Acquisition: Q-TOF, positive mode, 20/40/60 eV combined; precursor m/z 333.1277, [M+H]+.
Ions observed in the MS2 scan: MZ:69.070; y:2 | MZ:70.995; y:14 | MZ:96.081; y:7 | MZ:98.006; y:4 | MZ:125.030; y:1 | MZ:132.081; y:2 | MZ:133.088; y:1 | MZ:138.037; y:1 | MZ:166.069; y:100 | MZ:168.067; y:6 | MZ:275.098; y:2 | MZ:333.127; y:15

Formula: C17H20N2O3S
Smiles: NC(=O)COc1ccc(OCc2csc(C3CCCC3)n2)cc1
